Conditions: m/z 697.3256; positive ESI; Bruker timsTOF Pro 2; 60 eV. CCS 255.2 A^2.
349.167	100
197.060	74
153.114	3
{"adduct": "[2M+H]+", "formula": "C20H20N4O2", "fragments": "349.167 C20H21N4O2+; 197.060 C13H9O2+; 153.114 C7H13N4+", "rdbe": "13", "smiles": "c12nnc(CC)n1CCN(C(=O)c1ccccc1Oc1ccccc1)C2"}
